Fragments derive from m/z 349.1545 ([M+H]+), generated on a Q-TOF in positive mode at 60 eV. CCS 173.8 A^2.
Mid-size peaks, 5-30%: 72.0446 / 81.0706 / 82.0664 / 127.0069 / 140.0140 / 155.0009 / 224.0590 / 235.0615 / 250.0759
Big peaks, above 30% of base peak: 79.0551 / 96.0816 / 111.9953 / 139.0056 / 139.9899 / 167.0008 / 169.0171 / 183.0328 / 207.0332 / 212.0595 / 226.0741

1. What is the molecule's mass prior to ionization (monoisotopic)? 348.1465
2. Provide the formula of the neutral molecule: C16H21ClN6O
3. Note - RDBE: 9
4. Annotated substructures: amide; aniline nitrogen; pyridine; piperidine; aryl chloride
5. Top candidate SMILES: CN(C)C(=O)c1cnc(N2CCC(Cn3cncn3)CC2)c(Cl)c1
